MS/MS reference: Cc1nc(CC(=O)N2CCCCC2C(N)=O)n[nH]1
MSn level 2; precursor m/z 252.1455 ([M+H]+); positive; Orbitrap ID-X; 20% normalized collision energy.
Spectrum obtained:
84.0805 = 155, 124.0503 = 32, 129.1020 = 81, 207.1240 = 1000, 235.1191 = 333
